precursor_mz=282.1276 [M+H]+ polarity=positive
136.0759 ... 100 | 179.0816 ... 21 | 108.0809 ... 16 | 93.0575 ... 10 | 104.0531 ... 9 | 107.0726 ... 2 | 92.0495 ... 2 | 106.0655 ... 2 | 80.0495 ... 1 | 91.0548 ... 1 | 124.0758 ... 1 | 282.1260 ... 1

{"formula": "C13H19N3O2S", "fragments": "179.0816 C9H11N2O2+, 136.0759 C8H10NO+, 108.0809 C7H10N+, 104.0531 C4H10NS+, 93.0575 C6H7N+", "smiles": "Cc1cc(C)c(CNC(=O)N2CCSCC2)c(=O)[nH]1", "instrument": "Bruker timsTOF Pro 2", "collision_energy": "20/40/60 eV combined", "ccs": "166.2"}
